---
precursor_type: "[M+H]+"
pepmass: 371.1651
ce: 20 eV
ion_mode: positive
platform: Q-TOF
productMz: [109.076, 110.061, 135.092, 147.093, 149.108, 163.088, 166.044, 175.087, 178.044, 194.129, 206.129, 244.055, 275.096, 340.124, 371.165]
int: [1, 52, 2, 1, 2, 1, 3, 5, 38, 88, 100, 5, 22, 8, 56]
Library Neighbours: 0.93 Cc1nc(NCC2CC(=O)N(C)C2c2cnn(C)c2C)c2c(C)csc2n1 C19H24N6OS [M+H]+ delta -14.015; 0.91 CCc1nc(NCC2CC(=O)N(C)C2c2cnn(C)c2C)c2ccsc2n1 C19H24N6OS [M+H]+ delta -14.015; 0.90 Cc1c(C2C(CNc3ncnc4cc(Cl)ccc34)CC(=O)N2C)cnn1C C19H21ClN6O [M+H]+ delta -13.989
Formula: C18H22N6OS
Fragments: 340.124 C17H18N5OS+, 275.096 C13H15N4OS+, 244.055 C12H10N3OS+, 206.129 C11H16N3O+, 194.129 C10H16N3O+, 178.044 C8H8N3S+, 175.087 C10H11N2O+, 110.061 C6H8NO+
Groups: lactam; thiophene; pyrazole; pyrimidine
Smiles: Cc1cc2c(NCC3CC(=O)N(C)C3c3cnn(C)c3C)ncnc2s1
